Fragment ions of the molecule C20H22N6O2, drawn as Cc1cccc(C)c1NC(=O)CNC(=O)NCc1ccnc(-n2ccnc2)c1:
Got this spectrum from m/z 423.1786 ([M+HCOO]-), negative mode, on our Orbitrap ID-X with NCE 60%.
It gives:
large (>30%)	177.1027,159.0922,120.0814
medium (5-30%)	41.9981,130.0658
small (<5%)	198.0544
